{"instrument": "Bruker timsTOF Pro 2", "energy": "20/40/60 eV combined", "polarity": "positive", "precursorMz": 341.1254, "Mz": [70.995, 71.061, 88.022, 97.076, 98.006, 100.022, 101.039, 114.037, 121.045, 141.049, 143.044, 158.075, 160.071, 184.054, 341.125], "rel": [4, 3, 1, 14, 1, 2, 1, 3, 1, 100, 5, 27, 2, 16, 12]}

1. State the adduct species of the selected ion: [M+H]+
2. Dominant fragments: 184.054 C7H10N3OS+; 141.049 C6H9N2S+; 71.061 C3H7N2+
3. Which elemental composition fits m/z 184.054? C7H10N3OS+
4. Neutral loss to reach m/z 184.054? C8H9F2N
5. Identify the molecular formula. C15H18F2N4OS
6. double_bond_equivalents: 8
7. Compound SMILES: CN(C)c1nc(CNC(=O)NCCc2c(F)cccc2F)cs1
